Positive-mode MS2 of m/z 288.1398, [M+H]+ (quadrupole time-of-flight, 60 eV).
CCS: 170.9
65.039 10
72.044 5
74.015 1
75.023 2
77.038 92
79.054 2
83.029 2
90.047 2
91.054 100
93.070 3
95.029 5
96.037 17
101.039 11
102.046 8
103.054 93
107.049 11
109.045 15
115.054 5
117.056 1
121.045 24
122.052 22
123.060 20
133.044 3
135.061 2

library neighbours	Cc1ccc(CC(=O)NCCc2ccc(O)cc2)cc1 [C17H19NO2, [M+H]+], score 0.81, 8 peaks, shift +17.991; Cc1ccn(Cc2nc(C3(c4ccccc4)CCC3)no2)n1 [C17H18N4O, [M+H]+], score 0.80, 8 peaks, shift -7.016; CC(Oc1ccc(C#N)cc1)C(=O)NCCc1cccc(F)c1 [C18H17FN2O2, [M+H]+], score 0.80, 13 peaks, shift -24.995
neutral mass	287.1322
candidate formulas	C10H18FN7S (-1.1 ppm), C17H18FNO2 (+1.3 ppm), C9H22FN3O4S (+3.5 ppm), C12H18F5NO (+5.8 ppm), C10H15F2N7O (+6.6 ppm); 24 CHNOPSFCl formulas within 10 ppm
formula	C17H18FNO2
diagnostic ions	109.045 = fluorobenzyl; 91.054 = benzyl/tropylium; 77.038 = phenyl
smiles	Cc1ccc(OCC(=O)NCCc2ccc(F)cc2)cc1
name	N-[2-(4-fluorophenyl)ethyl]-2-(4-methylphenoxy)acetamide
